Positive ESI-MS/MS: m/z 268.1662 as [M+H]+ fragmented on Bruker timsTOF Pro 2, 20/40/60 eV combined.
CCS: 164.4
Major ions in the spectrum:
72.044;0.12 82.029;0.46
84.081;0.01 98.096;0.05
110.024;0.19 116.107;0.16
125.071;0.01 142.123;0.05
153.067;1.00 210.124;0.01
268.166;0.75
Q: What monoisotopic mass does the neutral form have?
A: 267.1583
Q: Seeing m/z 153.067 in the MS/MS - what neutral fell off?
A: C6H13NO
Q: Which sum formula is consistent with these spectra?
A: C13H21N3O3
Q: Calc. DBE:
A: 5
Q: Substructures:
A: amide, tertiary amine, morpholine
Q: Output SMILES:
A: Cc1cc(C(=O)NCCN2CC(C)OC(C)C2)on1
